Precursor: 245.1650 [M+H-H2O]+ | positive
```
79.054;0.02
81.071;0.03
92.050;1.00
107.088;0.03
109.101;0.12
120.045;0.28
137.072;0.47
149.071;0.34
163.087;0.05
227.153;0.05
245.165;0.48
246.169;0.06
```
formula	C15H22N2O2
fragments	227.153 C15H19N2+, 163.087 C9H11N2O+, 149.071 C8H9N2O+, 137.072 C7H9N2O+, 120.045 C7H6NO+, 109.101 C8H13+, 92.050 C6H6N+
rdbe	6
smiles	C1(C(O)CNC(=O)c2cccc(C)n2)CCCCC1
instrument	Bruker timsTOF Pro 2
collision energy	stepped 20/40/60 eV
ccs	158.5
